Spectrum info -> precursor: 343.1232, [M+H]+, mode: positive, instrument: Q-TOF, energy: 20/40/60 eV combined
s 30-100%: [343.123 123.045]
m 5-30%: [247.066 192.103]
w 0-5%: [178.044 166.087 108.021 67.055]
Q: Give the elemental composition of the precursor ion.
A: C17H19N4O2S+
Q: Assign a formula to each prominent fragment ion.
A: 247.066 C11H11N4OS+; 192.103 C11H14NO2+; 123.045 C7H7O2+
Q: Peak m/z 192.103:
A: C11H14NO2+
Q: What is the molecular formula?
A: C17H18N4O2S
Q: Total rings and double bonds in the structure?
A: 11
Q: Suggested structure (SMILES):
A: CCc1ccc(C(=O)N2CCN(c3nc4cccnc4s3)CC2)o1
